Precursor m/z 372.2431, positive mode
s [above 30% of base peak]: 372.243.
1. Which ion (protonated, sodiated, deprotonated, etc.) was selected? [M]+
2. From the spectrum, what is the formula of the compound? C25H30N3+
3. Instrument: Orbitrap ID-X
4. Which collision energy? NCE 20
